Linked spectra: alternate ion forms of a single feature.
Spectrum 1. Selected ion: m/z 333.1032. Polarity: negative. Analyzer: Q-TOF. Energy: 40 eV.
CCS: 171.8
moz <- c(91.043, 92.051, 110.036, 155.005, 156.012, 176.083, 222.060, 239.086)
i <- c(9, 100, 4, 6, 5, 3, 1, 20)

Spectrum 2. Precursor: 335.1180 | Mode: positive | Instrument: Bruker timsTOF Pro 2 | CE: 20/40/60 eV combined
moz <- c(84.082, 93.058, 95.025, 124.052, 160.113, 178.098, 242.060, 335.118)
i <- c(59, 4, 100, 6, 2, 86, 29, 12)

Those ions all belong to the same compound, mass 334.1105 from 333.1032 as [M-H]-; 334.1107 from 335.1180 as [M+H]+.
1. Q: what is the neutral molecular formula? C15H18N4O3S
2. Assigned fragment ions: from the [M+H]+ precursor, 242.060 C9H12N3O3S+; 178.098 C9H12N3O+; 124.052 C5H6N3O+; 95.025 C4H3N2O+; 84.082 C5H10N+
3. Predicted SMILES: N1(C(=O)c2cc[nH]n2)CCCC(S(=O)(=O)Nc2ccccc2)C1
